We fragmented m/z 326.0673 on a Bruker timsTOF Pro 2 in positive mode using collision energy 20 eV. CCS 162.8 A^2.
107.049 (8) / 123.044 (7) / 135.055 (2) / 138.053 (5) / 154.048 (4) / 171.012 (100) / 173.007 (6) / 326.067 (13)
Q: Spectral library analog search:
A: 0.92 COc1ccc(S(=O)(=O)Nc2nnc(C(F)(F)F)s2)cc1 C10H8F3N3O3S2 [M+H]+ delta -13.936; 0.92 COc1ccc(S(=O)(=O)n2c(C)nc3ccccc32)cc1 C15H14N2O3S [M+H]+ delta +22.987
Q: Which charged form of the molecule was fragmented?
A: [M+H]+
Q: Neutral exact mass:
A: 325.0596
Q: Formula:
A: C12H14F3NO4S
Q: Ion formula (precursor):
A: C12H15F3NO4S+
Q: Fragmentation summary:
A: 171.012 C7H7O3S+, 154.048 C5H7F3NO+, 138.053 C5H7F3N+, 107.049 C7H7O+
Q: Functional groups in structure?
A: alcohol; methoxy; sulfonamide; benzene ring; pyrrolidine; trifluoromethyl
Q: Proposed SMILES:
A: c1(OC)ccc(S(=O)(=O)N2CCC(O)(C(F)(F)F)C2)cc1
